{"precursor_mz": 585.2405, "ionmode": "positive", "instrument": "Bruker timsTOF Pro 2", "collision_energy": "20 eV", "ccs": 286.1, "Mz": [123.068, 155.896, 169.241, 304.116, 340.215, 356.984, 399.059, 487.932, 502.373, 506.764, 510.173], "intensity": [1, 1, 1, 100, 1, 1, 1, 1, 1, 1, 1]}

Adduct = [2M+Na]+
Formula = C14H19NO5
Smiles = Cc1ccc(C(=O)NCC(C(=O)O)C2CCOCC2)o1
